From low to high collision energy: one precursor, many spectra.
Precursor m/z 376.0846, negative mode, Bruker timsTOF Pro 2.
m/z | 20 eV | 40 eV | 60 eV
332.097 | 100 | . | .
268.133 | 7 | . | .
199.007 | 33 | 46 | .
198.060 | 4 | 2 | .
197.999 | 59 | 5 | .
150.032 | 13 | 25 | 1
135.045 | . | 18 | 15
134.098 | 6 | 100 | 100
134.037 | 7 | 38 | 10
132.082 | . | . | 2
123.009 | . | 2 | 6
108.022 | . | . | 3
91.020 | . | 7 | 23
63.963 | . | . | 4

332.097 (C17H18NO4S-) dominates at low energy and 134.098 (C9H12N-) at high energy.
ADDUCT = [M-H]-
FRAGMENTS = 332.097 C17H18NO4S-, 199.007 C8H7O4S-, 150.032 C8H6O3-, 135.045 C8H7O2-, 134.098 C9H12N-, 134.037 C8H6O2-, 91.020 C6H3O-
FORMULA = C18H19NO6S
SMILES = Cc1cc(C)cc(N(C)S(=O)(=O)c2cc3c(c(C(=O)O)c2)OCCO3)c1
